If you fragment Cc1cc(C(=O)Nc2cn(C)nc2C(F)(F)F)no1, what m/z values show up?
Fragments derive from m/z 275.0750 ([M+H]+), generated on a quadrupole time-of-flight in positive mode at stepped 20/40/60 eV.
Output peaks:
110.0242(17),150.0300(2),171.0669(4),172.0322(100),189.0774(14),192.0387(33),193.0526(5),195.0493(3),213.0592(3),235.0632(69),255.0694(23),275.0759(42)
